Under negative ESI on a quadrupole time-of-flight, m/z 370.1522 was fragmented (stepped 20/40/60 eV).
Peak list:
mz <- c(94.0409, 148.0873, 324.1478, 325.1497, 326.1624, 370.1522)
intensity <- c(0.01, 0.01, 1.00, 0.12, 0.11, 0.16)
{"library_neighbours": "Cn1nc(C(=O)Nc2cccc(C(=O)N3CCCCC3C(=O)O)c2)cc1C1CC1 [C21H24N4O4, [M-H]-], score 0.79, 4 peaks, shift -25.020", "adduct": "[M+HCOO]-", "neutral_mass": "325.1539", "formula": "C17H19N5O2", "neutral_losses": "CH2O2 (formic acid from the adduct) to 324.1478", "smiles": "NC(=O)c1cccc(C(=O)N2CCC(Nc3cccnn3)CC2)c1"}
